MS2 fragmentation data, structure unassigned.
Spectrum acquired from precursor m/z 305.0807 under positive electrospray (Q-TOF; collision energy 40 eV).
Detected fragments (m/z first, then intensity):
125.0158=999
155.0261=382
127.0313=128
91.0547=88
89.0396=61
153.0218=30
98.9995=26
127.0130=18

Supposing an [M+H]+ ion, M works out to 305.0807 - 1.0073 = 304.0734 Da.
Accurate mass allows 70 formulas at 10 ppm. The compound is C14H13ClN4O2 (+2.4 ppm, 10 rings plus double bonds).
Breaking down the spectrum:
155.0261 C8H8ClO+, loss of C6H6N4O
127.0313 C7H8Cl+, loss of C7H6N4O2
125.0158 C7H6Cl+, loss of C7H8N4O2; chlorobenzyl
91.0547 C7H7+, loss of C7H7ClN4O2; benzyl/tropylium
89.0396 C7H5+, loss of C7H9ClN4O2
Pieces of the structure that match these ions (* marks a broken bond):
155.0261 *Cc1c(Cl)cccc1OC
127.0313 *Cc1c(*)cccc1Cl
125.0158 *Cc1c(*)cccc1Cl
It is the C14H13ClN4O2 compound drawn as COc1cccc(Cl)c1Cn1cnc2c(cnn2C)c1=O.
